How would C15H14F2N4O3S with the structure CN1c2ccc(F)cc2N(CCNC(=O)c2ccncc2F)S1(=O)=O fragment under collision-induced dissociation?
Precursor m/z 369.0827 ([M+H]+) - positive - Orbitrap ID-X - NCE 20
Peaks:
strong (>30%): 151.0664 165.0821 369.0822
medium (5-30%): 155.0613 167.0614 305.1210
weak (<5%): 153.0457 153.0821
